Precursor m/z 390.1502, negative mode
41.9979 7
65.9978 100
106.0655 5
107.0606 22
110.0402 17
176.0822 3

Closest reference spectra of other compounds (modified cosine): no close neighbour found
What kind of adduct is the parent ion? [M+Cl]-
Neutral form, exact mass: 355.1808
Which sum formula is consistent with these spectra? C19H22FN5O
Formula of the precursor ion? C19H22ClFN5O-
Formula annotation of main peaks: 176.0822 C9H10N3O-; 41.9979 CNO-
Can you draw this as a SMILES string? N#CC1C(=O)NC(N2CCN(c3ccccc3F)CC2)=NC12CCCC2
Compound: 7-[4-(2-fluorophenyl)-1-piperazinyl]-9-oxo-6,8-diazaspiro[4.5]dec-7-ene-10-carbonitrile
Which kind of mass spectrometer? Orbitrap ID-X
Collision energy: NCE 60%
